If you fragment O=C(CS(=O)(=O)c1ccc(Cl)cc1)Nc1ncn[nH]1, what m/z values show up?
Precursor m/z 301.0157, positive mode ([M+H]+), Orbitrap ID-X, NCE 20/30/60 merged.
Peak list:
+++ (over 30%): 85.0506 [C2H5N4+], 301.0157 [C10H10ClN4O3S+]. ++ (5 to 30%): 84.0427 [C2H4N4+], 111.0298 [C3H3N4O+], 126.0535 [C4H6N4O+], 129.0098, 139.0054, 174.9615 [C6H4ClO2S+]. + (up to 5%): 57.0445, 158.9664 [C6H4ClOS+].
